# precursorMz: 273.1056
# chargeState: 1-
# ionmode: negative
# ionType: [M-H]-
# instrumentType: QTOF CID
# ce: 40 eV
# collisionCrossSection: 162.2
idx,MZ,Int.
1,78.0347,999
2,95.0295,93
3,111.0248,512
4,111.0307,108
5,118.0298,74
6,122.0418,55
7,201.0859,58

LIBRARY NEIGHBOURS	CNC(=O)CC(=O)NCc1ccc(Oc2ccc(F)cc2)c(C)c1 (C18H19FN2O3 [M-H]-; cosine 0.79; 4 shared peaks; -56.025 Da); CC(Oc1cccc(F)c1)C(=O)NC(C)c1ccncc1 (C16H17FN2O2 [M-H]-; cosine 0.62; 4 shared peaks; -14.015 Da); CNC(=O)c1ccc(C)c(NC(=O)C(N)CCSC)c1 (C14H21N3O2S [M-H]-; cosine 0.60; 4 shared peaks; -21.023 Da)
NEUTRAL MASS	274.1118
FORMULA	C15H15FN2O2
PRECURSOR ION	C15H14FN2O2-
SMILES	CC(Oc1ccc(F)cc1)C(=O)NCc1ccncc1
